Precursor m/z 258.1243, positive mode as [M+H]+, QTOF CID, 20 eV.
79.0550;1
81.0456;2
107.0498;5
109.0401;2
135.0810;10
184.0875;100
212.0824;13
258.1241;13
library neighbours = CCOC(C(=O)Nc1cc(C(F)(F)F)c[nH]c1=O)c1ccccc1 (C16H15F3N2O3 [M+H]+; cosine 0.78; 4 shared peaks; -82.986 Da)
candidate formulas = C14H15N3O2 (+2.3 ppm), C9H15F4N3O (+7.4 ppm), C7H12FN9O (+8.3 ppm); 16 CHNOPSFCl formulas within 10 ppm
formula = C14H15N3O2
rdbe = 9
name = 2-ethoxy-2-phenyl-N-(pyrazin-2-yl)acetamide
smiles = CCOC(C(=O)Nc1cnccn1)c1ccccc1
